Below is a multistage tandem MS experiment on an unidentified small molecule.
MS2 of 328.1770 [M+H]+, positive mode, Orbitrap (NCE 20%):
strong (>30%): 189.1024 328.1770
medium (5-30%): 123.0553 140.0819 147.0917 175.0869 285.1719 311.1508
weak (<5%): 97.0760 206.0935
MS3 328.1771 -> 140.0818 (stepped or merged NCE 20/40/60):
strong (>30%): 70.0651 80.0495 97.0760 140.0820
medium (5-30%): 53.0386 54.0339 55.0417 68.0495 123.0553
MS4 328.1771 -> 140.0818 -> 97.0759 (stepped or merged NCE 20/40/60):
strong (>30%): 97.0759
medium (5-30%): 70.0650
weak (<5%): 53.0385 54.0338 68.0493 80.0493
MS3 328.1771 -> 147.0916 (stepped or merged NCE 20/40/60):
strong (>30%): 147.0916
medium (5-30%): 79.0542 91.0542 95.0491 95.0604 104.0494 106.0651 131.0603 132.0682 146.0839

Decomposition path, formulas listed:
C17H22N5O2+ -(C11H12N2O)-> C6H10N3O+ -(CHNO)-> C5H9N2+
C17H22N5O2+ -(C8H11N3O2)-> C9H11N2+
Neutral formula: C17H21N5O2
Connectivity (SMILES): Cn1nccc1C12CCC(C1)C2C(=O)NCCc1cnc(=O)[nH]c1
